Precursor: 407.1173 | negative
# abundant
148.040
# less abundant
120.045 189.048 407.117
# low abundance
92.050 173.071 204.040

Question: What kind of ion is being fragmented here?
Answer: [M-H]-
Question: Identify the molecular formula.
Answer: C21H20N4O3S
Question: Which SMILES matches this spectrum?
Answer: O=C(Cn1c(=O)oc2ccccc21)NCCn1nc(-c2cccs2)cc1C1CC1
Question: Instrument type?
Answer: Orbitrap ID-X
Question: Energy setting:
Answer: NCE 30%
